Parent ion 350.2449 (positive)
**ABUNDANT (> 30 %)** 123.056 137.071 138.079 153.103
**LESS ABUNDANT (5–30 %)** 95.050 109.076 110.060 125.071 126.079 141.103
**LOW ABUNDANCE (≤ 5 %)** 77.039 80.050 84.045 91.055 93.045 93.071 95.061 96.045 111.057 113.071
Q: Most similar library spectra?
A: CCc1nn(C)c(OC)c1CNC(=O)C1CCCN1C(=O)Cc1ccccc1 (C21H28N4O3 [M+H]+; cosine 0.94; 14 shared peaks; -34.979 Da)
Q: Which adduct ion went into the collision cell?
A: [M+H]+
Q: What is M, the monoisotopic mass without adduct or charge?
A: 349.2365
Q: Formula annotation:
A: C19H31N3O3
Q: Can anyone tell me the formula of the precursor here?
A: C19H32N3O3+
Q: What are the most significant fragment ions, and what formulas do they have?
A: 153.103 C8H13N2O+; 141.103 C7H13N2O+; 138.079 C7H10N2O+; 137.071 C7H9N2O+; 126.079 C6H10N2O+; 125.071 C6H9N2O+; 123.056 C6H7N2O+; 109.076 C6H9N2+
Q: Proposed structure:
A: CCc1nn(C)c(OC)c1CNC(=O)C1CC(O)(C2CCCCC2)C1
Q: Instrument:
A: Bruker timsTOF Pro 2
Q: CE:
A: 60 eV
Q: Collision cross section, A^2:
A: 191.7
